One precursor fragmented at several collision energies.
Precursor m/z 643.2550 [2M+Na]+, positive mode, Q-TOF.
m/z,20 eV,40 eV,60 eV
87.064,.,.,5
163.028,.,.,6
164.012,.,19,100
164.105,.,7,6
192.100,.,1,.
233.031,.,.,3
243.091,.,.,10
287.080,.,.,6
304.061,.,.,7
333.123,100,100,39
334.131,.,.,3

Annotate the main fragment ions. 333.123 C15H19FN2NaO4+
Based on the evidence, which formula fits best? C15H19FN2O4
Compound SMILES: CCOC1CC(NC(=O)c2ccc(F)cn2)(C(=O)O)C1(C)C
